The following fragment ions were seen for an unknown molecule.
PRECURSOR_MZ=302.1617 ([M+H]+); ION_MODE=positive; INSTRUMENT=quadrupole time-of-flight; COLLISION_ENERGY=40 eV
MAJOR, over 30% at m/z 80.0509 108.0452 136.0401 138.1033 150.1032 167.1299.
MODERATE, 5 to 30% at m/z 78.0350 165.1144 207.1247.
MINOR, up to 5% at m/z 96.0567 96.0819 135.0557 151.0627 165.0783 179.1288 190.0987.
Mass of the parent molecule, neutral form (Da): 301.1539. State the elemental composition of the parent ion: C15H20N5O2+. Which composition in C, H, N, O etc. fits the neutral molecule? C15H19N5O2. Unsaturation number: 9. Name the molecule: 2-(2-oxo-1,2-dihydropyridin-1-yl)-N-({5H,6H,7H,8H,9H-[1,2,4]triazolo[4,3-a]azepin-3-yl}methyl)acetamide. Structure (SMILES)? c1(=O)ccccn1CC(=O)NCc1nnc2n1CCCCC2.
